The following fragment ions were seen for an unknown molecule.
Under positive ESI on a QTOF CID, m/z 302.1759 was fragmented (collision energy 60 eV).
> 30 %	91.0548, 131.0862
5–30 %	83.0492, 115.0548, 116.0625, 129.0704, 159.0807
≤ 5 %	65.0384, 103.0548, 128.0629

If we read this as [M+H]+, the neutral should be 302.1759 - 1.0073 = 301.1686 Da.
Tolerance 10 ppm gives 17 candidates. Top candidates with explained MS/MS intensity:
C18H23NO3 +2.8 ppm, 99%
C16H20FN5 -5.5 ppm, 95%
C12H24N5O2P +6.2 ppm, 83%
C11H20FN7O2 +7.9 ppm, 84%
C13H21F2N5O -9.3 ppm, 84%
In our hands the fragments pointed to C18H23NO3: +2.8 ppm, RDBE 8.
Annotated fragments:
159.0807 C11H11O+, loss of C7H13NO2
131.0862 C10H11+, loss of C8H13NO3
129.0704 C10H9+, loss of C8H15NO3
116.0625 C9H8+, loss of C9H16NO3
115.0548 C9H7+, loss of C9H17NO3
91.0548 C7H7+, loss of C11H17NO3; benzyl/tropylium
83.0492 C5H7O+, loss of C13H17NO2
Fragment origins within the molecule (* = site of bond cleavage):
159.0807 *C(=O)c1cccc2c1CCCC2
131.0862 *c1cccc2c1CCCC2
129.0704 *c1cccc2c1CCCC2
83.0492 *CC1(*)CCOC1
What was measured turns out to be c1ccc(C(=O)N2CCOC3(CCOC3)C2)c2c1CCCC2, i.e. C18H23NO3.
